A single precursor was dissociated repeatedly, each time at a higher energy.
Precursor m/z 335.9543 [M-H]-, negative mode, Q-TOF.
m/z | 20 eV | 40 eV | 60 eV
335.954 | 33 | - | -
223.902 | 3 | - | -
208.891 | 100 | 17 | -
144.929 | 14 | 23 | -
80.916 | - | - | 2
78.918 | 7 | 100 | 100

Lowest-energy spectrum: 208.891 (C4H2BrO3S-) on top. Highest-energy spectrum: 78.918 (Br-) on top.
Which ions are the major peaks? 208.891 C4H2BrO3S-; 144.929 C4H2BrO-; 78.918 Br-
What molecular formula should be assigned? C10H12BrNO5S
Any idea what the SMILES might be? CC1(C(=O)O)CCCN1S(=O)(=O)c1ccc(Br)o1
